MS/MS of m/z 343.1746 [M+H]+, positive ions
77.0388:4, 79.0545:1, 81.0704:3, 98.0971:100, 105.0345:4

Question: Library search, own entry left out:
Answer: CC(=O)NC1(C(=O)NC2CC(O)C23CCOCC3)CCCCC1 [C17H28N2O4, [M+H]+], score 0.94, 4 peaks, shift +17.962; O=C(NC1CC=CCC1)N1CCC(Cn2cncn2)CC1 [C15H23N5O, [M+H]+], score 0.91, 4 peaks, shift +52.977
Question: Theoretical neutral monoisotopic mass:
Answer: 342.1692
Question: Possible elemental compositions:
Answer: C16H29F3S2 (+3.1 ppm), C18H30O2S2 (-4.1 ppm), C18H22N4O3 (-5.5 ppm), C9H18F4N10 (+6.2 ppm), C13H25F3N4OS (-8.2 ppm); 48 CHNOPSFCl formulas within 10 ppm
Question: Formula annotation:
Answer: C18H22N4O3
Question: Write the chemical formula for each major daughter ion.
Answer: 105.0345 C7H5O+; 98.0971 C6H12N+; 81.0704 C6H9+; 77.0388 C6H5+
Question: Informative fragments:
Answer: 77.0388 = phenyl
Question: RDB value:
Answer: 10
Question: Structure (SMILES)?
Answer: CC(=O)NCC(=O)N1CCCCCC1c1noc(-c2ccccc2)n1
Question: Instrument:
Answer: Bruker timsTOF Pro 2
Question: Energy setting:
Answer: 60 eV
Question: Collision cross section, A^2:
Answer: 182.4
